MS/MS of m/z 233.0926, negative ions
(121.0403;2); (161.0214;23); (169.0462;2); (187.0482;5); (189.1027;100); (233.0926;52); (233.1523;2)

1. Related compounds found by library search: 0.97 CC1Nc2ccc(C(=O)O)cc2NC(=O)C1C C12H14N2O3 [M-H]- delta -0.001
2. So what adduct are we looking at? [M-H]-
3. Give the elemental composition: C12H14N2O3
4. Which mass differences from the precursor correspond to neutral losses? CO2 (carbon dioxide) to 189.1027
5. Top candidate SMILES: O=C(O)C1CCCN(C(=O)c2ccccn2)C1
6. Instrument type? Orbitrap ID-X
7. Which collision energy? 20% (normalized)
